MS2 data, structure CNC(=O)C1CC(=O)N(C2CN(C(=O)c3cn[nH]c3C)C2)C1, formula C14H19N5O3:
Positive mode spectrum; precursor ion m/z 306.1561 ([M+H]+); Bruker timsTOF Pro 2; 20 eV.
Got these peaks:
strong (>30%): 306.156 [C14H20N5O3+] 199.108
medium (5-30%): 181.097 [C9H13N2O2+] 109.040 [C5H5N2O+] 198.124 [C9H16N3O2+] 169.098 [C8H13N2O2+] 164.082 [C8H10N3O+] 155.083 [C7H11N2O2+]
weak (<5%): 180.114 [C9H14N3O+] 143.081 [C6H11N2O2+]
CCS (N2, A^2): 164.7
